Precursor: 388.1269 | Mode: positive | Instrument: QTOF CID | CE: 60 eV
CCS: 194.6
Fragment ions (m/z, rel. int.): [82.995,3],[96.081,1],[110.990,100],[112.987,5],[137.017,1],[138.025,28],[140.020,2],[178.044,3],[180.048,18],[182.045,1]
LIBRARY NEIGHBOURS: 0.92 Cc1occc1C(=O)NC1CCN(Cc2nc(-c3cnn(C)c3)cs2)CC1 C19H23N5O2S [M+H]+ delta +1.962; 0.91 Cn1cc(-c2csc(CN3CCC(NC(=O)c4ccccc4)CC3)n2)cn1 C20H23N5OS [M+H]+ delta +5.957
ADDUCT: [M+H]+
NEUTRAL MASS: 387.1188
FORMULA: C18H21N5OS2
PRECURSOR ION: C18H22N5OS2+
SMILES: Cn1cc(-c2csc(CN3CCC(NC(=O)c4ccsc4)CC3)n2)cn1
NAME: N-(1-{[4-(1-methyl-1H-pyrazol-4-yl)-1,3-thiazol-2-yl]methyl}piperidin-4-yl)thiophene-3-carboxamide
